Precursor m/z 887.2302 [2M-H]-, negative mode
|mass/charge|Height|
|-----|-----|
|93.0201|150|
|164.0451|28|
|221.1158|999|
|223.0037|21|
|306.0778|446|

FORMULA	C17H19F3N6O3S
SMILES	c1(CS(=O)(=O)NC(CC(C)C)c2nc(-c3nnc[nH]3)no2)cccc(C(F)(F)F)c1
INSTRUMENT	Bruker timsTOF Pro 2
COLLISION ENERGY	60 eV
CCS	276.9
